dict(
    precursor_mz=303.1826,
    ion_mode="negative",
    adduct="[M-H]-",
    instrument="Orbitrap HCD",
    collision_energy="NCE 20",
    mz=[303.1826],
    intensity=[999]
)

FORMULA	C16H24N4O2
